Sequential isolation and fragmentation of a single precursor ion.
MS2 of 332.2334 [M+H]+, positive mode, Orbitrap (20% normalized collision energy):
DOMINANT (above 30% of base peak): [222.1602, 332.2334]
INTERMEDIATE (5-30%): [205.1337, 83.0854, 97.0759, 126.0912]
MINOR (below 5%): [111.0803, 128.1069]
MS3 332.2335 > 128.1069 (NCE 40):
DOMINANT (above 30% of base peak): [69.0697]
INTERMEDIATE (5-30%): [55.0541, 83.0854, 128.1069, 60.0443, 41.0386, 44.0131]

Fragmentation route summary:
C19H30N3O2+ -(C12H16N2O)-> C7H14NO+
Formula: C19H29N3O2
Smiles: O=C(CC1CCCC1)NC1CCC(c2nc(CC3CC3)no2)CC1
